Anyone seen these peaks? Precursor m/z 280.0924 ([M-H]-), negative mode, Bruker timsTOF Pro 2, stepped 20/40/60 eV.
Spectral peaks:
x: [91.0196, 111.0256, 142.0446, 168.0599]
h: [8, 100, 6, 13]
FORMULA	C13H16FN3OS
RDBE	7
SMILES	CC(C)c1nnc(SCCOc2ccc(F)cc2)[nH]1
NAME	3-{[2-(4-fluorophenoxy)ethyl]sulfanyl}-5-(propan-2-yl)-4H-1,2,4-triazole
